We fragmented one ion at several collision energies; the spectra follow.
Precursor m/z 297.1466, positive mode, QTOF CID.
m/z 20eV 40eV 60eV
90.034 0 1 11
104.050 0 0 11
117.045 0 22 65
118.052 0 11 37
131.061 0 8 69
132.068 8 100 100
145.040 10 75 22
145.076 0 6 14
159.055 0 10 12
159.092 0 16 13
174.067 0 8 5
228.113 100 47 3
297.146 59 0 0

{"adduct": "[M+H]+", "fragments": "228.113 C13H14N3O+, 159.055 C9H7N2O+, 145.040 C8H5N2O+, 118.052 C7H6N2+, 117.045 C7H5N2+, 90.034 C6H4N+", "formula": "C15H16N6O", "smiles": "O=C(c1ccc2nccn2c1)N1CCCC1Cn1ccnn1"}
